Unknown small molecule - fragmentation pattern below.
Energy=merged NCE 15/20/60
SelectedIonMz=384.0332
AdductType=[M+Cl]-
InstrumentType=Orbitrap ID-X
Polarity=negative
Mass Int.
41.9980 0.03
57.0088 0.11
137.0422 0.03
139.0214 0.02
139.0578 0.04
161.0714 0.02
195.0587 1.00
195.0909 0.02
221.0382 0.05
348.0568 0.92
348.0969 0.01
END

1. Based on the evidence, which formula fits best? C16H16ClN3O2S
2. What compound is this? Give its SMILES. O=C(NNC(=O)c1csc2c1CCCC2)Nc1cccc(Cl)c1
